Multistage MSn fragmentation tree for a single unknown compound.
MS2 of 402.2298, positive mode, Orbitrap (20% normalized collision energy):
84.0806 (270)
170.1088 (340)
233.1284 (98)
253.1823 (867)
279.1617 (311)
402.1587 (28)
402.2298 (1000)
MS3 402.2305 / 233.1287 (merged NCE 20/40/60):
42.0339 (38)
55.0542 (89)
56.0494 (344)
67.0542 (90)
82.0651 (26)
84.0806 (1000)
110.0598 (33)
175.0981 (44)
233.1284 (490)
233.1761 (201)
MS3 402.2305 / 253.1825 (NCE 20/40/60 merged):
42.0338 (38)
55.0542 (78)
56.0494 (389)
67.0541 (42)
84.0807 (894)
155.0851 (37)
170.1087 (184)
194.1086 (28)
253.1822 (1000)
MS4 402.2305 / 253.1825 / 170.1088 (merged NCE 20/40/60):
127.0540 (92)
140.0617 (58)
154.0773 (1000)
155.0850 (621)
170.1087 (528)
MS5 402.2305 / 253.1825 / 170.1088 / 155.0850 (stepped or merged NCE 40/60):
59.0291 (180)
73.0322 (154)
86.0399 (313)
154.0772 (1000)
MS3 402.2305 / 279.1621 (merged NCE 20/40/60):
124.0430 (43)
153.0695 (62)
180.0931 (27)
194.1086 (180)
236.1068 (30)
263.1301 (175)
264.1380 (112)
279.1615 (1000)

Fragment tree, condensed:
C21H29FN5O2+, minus C8H12FN3 gives C13H17N2O2+
C21H29FN5O2+, minus C8H7NO2 gives C13H22FN4+, minus C5H9N gives C8H13FN3+, minus CH3 gives C7H10FN3+
C21H29FN5O2+, minus C7H9NO gives C14H20FN4O+
ADDUCT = [M+H]+
FORMULA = C21H28FN5O2
SMILES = COc1cccc(NC(=O)N2CCCC(N(C)c3ncnc(C(C)C)c3F)C2)c1
